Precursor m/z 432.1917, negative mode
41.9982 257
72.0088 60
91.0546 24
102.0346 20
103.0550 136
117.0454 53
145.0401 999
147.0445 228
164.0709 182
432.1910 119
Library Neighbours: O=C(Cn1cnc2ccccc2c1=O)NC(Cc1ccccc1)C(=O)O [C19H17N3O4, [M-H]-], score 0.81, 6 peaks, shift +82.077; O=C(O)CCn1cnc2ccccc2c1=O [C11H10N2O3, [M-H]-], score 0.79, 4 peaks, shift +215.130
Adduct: [M-H]-
Candidate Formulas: C26H28FN3S (+0.4 ppm), C16H26F3N9S (+1.3 ppm), C19H32ClN3O6 (+2.3 ppm), C25H27N3O4 (-2.7 ppm); 66 CHNOPSFCl formulas within 5 ppm
Formula: C25H27N3O4
Precursor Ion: C25H26N3O4-
Fragments: 164.0709 C9H10NO2-, 147.0445 C9H7O2-, 145.0401 C8H5N2O-, 117.0454 C7H5N2-, 103.0550 C8H7-, 72.0088 C2H2NO2-, 41.9982 CNO-
Smiles: O=C(NC(Cc1ccccc1)C(=O)O)C1CCC(Cn2cnc3ccccc3c2=O)CC1
Instrument: Orbitrap ID-X, MSn scans merged into one pseudo-MS2
Collision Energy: merged NCE 20/40/45/60
